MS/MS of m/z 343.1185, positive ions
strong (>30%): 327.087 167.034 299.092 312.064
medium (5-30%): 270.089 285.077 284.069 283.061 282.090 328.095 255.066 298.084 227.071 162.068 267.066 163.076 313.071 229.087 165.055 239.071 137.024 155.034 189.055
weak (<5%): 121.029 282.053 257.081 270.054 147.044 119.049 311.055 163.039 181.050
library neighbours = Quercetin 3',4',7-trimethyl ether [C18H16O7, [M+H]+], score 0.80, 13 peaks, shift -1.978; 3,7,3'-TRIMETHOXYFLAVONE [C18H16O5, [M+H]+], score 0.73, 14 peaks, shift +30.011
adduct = [M+H]+
formula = C19H18O6
fragments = 327.087 C18H15O6+; 312.064 C17H12O6+; 299.092 C17H15O5+; 285.077 C16H13O5+; 270.089 C16H14O4+
class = O-methylated flavonoids
np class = Shikimates and Phenylpropanoids / Flavonoids
name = 5,7,3',4'-Tetramethoxyflavone
smiles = COc1cc(OC)c2c(=O)cc(-c3ccc(OC)c(OC)c3)oc2c1
instrument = Orbitrap ID-X
collision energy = NCE 60
